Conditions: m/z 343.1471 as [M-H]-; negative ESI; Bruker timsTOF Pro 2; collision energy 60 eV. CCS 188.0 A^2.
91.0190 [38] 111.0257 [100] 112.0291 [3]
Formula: C19H21FN2O3
Precursor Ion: C19H20FN2O3-
Fragments: 111.0257 C6H4FO-; 91.0190 C6H3O-
Smiles: Cc1ccc(CN2CCOCC2)cc1NC(=O)c1c(O)cccc1F
